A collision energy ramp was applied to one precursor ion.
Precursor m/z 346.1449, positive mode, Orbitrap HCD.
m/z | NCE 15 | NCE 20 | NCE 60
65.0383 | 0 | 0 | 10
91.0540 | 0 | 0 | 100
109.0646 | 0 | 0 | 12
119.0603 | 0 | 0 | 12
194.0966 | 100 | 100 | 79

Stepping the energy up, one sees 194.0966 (C14H12N+) lose its lead to 91.0540 (C7H7+).
Ion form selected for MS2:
[M+H]+
Assigned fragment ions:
194.0966 C14H12N+; 109.0646 C7H9O+; 91.0540 C7H7+
What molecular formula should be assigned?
C22H19NO3
What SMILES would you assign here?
Cc1ccc(N=C(Oc2ccccc2C(=O)OC)c2ccccc2)cc1
